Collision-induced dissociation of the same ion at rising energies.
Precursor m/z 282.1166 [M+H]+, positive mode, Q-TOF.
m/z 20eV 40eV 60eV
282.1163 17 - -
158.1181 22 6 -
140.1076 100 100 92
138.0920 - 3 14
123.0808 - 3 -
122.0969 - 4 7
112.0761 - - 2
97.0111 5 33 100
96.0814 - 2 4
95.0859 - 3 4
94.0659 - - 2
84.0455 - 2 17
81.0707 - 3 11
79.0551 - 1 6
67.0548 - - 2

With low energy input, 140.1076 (C8H14NO+) is the prominent product ion; with high energy input, 97.0111 (C5H5S+) is.
1. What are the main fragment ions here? 158.1181 C8H16NO2+; 140.1076 C8H14NO+; 138.0920 C8H12NO+; 97.0111 C5H5S+; 84.0455 C4H6NO+; 81.0707 C6H9+
2. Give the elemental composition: C14H19NO3S
3. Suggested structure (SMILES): O=C(O)CCC1CCCCN1C(=O)Cc1ccsc1
